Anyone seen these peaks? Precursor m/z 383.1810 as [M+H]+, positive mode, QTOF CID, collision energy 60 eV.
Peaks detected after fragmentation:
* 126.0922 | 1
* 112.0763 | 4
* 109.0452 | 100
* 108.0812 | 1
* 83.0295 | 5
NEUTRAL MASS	382.1726
FORMULA	C19H27FN2O3S
SMILES	C(=O)(C(C)CCc1cccc(F)c1)N1CCOC2(CCS(=N)(=O)CC2)C1
